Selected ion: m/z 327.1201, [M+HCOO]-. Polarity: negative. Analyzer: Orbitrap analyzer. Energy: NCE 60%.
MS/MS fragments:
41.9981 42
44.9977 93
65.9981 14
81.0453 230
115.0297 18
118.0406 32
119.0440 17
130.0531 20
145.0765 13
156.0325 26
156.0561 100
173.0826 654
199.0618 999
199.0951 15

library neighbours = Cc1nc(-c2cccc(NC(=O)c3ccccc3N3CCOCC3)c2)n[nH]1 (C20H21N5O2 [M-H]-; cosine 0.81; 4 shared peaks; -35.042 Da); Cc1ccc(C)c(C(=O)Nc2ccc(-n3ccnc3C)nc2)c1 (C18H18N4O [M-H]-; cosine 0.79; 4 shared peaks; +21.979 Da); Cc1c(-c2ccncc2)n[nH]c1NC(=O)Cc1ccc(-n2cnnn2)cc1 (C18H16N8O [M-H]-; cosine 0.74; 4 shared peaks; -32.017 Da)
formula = C14H14N6O
precursor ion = C15H15N6O3-
diagnostic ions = 41.9981 = cyanate
name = 1-methyl-N-[3-(5-methyl-1H-1,2,4-triazol-3-yl)phenyl]-1H-pyrazole-4-carboxamide
smiles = Cc1nc(-c2cccc(NC(=O)c3cnn(C)c3)c2)n[nH]1
